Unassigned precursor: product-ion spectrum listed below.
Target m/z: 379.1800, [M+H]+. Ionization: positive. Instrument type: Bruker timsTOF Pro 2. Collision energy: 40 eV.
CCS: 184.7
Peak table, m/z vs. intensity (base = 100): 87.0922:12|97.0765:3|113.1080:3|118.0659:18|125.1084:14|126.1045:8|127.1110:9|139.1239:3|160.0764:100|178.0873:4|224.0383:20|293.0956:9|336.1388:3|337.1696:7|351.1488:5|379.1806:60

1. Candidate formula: C18H26N4O3S
2. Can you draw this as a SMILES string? CC(=O)N1CCc2ccc(S(=O)(=O)N3CCC(N4CCNCC4)C3)cc21
